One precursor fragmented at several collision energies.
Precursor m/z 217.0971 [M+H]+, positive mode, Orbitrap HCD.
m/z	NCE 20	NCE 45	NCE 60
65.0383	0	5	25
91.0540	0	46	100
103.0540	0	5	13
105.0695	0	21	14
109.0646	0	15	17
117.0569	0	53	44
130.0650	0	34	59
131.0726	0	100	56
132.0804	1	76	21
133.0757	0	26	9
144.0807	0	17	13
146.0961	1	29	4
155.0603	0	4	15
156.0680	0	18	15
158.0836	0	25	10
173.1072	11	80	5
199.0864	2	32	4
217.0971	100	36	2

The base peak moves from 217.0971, C12H13N2O2+, at the lowest energy to 91.0540, C7H7+, at the highest.
fragments	199.0864 C12H11N2O+, 173.1072 C11H13N2+, 158.0836 C10H10N2+, 156.0680 C10H8N2+, 155.0603 C10H7N2+, 91.0540 C7H7+
formula	C12H12N2O2
smiles	Cc1ccc(-n2ncc(C(=O)O)c2C)cc1
